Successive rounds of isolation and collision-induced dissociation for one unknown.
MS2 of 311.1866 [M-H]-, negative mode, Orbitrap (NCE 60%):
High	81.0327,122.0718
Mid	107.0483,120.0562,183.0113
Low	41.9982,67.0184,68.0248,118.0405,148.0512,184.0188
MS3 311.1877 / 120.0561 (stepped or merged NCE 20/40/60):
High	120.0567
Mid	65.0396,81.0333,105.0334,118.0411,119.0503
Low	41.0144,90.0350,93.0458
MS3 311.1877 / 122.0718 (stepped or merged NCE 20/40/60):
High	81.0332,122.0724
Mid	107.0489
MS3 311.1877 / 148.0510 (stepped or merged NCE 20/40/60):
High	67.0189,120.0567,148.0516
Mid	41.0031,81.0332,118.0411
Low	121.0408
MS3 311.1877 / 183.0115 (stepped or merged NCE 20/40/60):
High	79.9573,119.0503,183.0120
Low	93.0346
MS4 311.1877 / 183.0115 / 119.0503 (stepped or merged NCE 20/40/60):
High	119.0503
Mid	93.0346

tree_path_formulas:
C18H23N4O-, minus C12H17NO gives C6H6N3-
C18H23N4O-, minus C12H15NO gives C6H8N3-
C18H23N4O-, minus C11H17N gives C7H6N3O-
1. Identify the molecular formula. C18H24N4O
2. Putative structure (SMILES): CC(C)CC(NC(=O)C1CCn2ncnc2C1)c1ccccc1
